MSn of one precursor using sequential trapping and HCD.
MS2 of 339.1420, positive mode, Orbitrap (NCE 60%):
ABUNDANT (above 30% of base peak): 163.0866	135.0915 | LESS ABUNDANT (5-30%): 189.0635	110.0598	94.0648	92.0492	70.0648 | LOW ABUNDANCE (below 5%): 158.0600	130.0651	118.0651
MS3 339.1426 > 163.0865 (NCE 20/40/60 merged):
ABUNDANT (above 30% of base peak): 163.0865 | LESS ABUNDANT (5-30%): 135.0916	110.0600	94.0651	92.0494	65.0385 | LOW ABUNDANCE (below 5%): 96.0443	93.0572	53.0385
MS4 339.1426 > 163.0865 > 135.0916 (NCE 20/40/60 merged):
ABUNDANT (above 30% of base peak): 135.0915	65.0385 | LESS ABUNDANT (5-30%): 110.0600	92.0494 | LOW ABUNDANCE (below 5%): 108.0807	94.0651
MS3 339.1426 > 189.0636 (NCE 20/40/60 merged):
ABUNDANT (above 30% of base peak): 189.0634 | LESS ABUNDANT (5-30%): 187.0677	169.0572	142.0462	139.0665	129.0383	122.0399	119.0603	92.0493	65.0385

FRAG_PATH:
C16H18F3N4O+ -(C7H7F3N2)-> C9H11N2O+ -(CO)-> C8H11N2+
C16H18F3N4O+ -(C8H10N2O)-> C8H8F3N2+
Adduct: [M+H]+
Formula: C16H17F3N4O
Smiles: C(C(=O)N(C)c1cccc(C)n1)n1nc(C(F)(F)F)c2c1CCC2
